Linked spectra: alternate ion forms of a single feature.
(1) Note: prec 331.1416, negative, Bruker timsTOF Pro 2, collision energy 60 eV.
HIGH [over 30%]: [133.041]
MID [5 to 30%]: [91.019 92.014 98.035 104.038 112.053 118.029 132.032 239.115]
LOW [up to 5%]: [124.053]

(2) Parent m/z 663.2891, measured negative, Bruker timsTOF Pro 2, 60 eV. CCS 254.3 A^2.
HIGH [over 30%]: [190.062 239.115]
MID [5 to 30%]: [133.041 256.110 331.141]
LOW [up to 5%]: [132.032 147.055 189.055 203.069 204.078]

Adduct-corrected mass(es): 332.1489 from 331.1416 as [M-H]-; 332.1482 from 663.2891 as [2M-H]-.
formula	C16H20N4O4
fragments	from the [M-H]- precursor, 239.115 C10H15N4O3-; 133.041 C7H5N2O-; 112.053 C4H6N3O-; 98.035 C3H4N3O-; 91.019 C6H3O-
smiles	C1CN(C(=O)OC)CCC1NCc1nc(-c2cccc(O)c2)no1
